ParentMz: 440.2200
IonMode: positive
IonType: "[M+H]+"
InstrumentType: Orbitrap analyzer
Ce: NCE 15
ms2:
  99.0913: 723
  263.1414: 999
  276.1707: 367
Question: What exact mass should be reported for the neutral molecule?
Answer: 439.2132
Question: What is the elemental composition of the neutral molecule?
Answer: C22H26FN7O2
Question: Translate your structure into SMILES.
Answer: COc1ccc(CCNC(=O)N2CCN(Cc3nnnn3-c3cccc(F)c3)CC2)cc1
